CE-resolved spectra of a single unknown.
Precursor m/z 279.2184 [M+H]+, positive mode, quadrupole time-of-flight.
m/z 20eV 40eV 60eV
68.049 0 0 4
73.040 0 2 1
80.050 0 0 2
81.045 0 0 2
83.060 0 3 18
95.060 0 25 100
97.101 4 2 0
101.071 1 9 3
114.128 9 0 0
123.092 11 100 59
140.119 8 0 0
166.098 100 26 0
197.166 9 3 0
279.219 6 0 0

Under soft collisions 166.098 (C8H12N3O+) leads; under hard collisions 95.060 (C5H7N2+) leads.
Can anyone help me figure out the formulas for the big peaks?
166.098 C8H12N3O+, 123.092 C7H11N2+, 95.060 C5H7N2+, 83.060 C4H7N2+
Elemental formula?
C15H26N4O
2D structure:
CCC1(CNC(=O)NCCCn2cc(C)cn2)CCC1
